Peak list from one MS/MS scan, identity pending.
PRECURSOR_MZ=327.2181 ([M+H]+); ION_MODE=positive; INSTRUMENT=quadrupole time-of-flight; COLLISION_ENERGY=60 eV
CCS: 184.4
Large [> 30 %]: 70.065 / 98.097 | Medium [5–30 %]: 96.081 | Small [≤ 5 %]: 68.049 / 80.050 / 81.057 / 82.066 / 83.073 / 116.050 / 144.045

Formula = C19H26N4O
Name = 3-methyl-4-[4-(1-methylpiperidin-3-yl)piperazine-1-carbonyl]benzonitrile
Smiles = Cc1cc(C#N)ccc1C(=O)N1CCN(C2CCCN(C)C2)CC1
